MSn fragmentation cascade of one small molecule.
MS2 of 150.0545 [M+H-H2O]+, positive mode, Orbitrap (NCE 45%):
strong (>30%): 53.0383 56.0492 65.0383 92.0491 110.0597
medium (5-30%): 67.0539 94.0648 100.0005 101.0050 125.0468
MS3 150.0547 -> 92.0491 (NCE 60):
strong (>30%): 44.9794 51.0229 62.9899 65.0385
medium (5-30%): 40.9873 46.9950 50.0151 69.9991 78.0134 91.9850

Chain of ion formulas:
C8H8NO2+ -(C2H2O2)-> C6H6N+
formula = C8H9NO3
smiles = Cc1ccc(C(=O)O)c(=O)n1C
